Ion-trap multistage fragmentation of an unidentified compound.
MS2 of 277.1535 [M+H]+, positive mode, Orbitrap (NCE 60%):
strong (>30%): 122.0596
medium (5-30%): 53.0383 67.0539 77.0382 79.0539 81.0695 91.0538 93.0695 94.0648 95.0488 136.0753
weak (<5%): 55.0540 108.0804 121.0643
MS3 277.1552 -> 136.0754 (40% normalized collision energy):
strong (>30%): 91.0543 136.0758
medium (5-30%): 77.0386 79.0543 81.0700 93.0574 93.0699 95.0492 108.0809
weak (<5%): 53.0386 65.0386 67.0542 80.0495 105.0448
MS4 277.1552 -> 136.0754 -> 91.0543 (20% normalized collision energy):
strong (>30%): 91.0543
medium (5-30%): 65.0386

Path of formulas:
C15H21N2O3+ -(C7H11NO2)-> C8H10NO+ -(CH3NO)-> C7H7+
formula	C15H20N2O3
smiles	[nH]1c(C)cc(C(=O)N2CCC3(CC2)CC3C(=O)O)c1C
